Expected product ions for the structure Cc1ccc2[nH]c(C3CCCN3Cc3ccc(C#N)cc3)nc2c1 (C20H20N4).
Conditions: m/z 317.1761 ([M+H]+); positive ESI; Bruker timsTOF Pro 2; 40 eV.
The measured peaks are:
116.050	999	C8H6N+
185.108	774	C12H13N2+
133.077	246	C8H9N2+
89.039	25	C7H5+
173.107	20	C11H13N2+
